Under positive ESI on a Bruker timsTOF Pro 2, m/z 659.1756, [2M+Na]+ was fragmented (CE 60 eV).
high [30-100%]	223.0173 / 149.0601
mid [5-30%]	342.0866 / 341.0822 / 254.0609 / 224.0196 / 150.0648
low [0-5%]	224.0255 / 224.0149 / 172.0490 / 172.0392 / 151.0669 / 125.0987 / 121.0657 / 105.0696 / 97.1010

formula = C17H18O4S
smiles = c1(CS(=O)(=O)Cc2cccc3c2OCCO3)ccccc1C
